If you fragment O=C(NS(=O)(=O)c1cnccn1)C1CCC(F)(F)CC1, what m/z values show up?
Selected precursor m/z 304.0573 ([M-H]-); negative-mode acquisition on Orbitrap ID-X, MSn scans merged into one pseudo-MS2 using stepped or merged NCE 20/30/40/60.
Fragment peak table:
strong (>30%): 95.0248
medium (5-30%): 304.0572 [C11H12F2N3O3S-] 67.0300 41.9984 [CNO-]
weak (<5%): 68.0141 [C3H2NO-] 65.0144 50.0035 [C3N-]
